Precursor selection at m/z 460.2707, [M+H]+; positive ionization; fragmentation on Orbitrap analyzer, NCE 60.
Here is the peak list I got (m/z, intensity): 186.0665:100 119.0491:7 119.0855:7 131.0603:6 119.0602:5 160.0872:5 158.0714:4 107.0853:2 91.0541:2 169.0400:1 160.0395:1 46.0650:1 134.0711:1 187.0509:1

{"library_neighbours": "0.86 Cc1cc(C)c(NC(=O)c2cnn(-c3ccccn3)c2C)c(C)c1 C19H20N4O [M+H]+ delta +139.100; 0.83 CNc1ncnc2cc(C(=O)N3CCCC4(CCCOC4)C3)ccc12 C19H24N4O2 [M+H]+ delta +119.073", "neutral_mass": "459.2634", "formula": "C27H33N5O2", "class": "Organoheterocyclic compounds > Azoles > Pyrazoles", "smiles": "Nc1c(C(=O)NCc2ccc(C(=O)NCCCC3CCCCC3)cc2)cnn1-c1ccccc1"}
